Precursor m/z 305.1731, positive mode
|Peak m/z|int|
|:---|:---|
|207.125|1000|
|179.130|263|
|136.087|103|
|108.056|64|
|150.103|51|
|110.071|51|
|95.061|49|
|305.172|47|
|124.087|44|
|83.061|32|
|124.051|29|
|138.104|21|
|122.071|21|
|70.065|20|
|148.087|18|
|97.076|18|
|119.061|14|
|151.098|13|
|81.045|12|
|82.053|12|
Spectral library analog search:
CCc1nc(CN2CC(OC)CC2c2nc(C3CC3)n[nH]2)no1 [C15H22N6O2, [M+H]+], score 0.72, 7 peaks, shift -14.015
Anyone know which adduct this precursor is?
[M+H]+
Chemical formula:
C14H20N6O2
Exercise: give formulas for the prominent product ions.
207.125 C10H15N4O+; 179.130 C9H15N4+; 136.087 C7H10N3+
Structure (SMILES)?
CCc1noc(C(C)N2CCN(c3cnn(C)c3)C(=O)C2)n1
Instrument:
Bruker timsTOF Pro 2
CE:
stepped 20/40/60 eV
Collision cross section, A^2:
176.0
